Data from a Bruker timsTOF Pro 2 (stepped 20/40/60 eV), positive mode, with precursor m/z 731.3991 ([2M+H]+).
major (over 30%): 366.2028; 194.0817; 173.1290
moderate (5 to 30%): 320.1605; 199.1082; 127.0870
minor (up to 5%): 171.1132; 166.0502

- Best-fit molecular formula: C18H27N3O5
- What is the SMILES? CCOC(=O)c1c(C)[nH]c(C(=O)N2CCCN(C(=O)OCC)CC2)c1C
